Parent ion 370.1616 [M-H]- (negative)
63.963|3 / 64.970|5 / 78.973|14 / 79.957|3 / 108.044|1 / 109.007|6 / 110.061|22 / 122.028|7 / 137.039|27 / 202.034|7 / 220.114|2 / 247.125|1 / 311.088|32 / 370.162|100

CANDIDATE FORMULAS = C14H27F2N3O4S (-0.4 ppm), C10H26N7O6P (+1.8 ppm), C17H26FN3O3S (+2.7 ppm), C13H22FN9OS (+9.9 ppm); 68 CHNOPSFCl formulas within 10 ppm
FORMULA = C17H26FN3O3S
SMILES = c1(F)cc(CNC(=O)C2CCN(S(=O)(=O)N(C)CC)CC2)ccc1C
NAME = 1-[ethyl(methyl)sulfamoyl]-N-[(3-fluoro-4-methylphenyl)methyl]piperidine-4-carboxamide
INSTRUMENT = Bruker timsTOF Pro 2
COLLISION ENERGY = stepped 20/40/60 eV
CCS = 187.2
